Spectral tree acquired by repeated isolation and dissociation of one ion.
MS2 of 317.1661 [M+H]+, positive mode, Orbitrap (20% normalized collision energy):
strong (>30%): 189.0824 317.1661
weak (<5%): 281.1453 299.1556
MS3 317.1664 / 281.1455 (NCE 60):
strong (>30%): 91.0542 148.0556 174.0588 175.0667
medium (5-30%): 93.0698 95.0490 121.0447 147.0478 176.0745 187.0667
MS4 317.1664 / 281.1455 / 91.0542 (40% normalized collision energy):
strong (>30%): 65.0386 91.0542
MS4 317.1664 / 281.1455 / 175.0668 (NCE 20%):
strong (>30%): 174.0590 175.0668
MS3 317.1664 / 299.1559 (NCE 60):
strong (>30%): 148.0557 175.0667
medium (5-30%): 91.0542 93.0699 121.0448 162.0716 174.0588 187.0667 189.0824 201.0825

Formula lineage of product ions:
C18H22FN2O2+, minus H4O2 gives C18H18FN2+, minus C11H11FN2 gives C7H7+
C18H22FN2O2+, minus H4O2 gives C18H18FN2+, minus C8H10 gives C10H8FN2+
C18H22FN2O2+, minus H2O gives C18H20FN2O+
formula: C18H21FN2O2
class: Isoindoles
smiles: OC1CCC(C(O)CC2c3c(F)cccc3-c3cncn32)CC1
